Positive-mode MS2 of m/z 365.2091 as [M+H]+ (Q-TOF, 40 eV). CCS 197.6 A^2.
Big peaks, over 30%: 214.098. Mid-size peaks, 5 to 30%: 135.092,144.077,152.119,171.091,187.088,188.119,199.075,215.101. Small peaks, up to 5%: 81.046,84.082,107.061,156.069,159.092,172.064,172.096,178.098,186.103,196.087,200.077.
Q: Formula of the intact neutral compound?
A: C20H24N6O
Q: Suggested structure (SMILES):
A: Cc1ccc(-n2cc(NC(=O)N3CCCCC3c3cn[nH]c3)cn2)c(C)c1
